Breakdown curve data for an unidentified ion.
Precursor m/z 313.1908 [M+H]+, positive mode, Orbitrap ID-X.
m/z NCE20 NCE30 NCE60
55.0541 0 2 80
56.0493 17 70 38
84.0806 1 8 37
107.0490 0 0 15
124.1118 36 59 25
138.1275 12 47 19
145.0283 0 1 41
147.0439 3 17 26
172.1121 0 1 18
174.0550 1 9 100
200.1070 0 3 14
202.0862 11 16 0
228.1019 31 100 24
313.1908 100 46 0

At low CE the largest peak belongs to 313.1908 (C19H25N2O2+); by high CE, 174.0550 (C10H8NO2+) is largest.
- Top-ranked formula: C19H24N2O2
- Connectivity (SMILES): O=c1cc(N2CCC(N3CCCCC3)CC2)c2ccccc2o1
